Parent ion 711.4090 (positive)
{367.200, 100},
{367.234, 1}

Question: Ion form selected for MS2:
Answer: [2M+Na]+
Question: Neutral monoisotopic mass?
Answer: 344.2100
Question: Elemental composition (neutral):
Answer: C20H28N2O3
Question: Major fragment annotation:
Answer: 367.200 C20H28N2NaO3+
Question: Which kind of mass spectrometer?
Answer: Bruker timsTOF Pro 2
Question: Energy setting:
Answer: 60 eV
Question: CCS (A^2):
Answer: 255.9
